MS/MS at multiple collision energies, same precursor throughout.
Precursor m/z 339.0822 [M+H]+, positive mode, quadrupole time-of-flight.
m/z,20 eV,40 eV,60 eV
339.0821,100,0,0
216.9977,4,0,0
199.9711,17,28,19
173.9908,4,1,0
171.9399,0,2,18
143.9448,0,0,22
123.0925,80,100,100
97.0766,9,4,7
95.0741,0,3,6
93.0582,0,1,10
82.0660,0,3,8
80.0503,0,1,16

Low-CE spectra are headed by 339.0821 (C14H20BrN4O+); high-CE spectra are headed by 123.0925 (C7H11N2+).
formula: C14H19BrN4O
smiles: O=C(NC(C)c1cnn(C)c1C)c1cc(Br)cn1CC
